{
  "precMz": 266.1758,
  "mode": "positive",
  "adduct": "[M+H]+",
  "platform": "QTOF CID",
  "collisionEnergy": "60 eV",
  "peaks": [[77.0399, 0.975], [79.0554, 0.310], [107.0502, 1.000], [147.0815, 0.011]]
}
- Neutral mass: 265.1678
- Which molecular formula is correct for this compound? C15H23NO3
- Report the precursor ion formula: C15H24NO3+
- Candidate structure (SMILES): CC(C)(C)CC(CO)NC(=O)Cc1ccccc1O
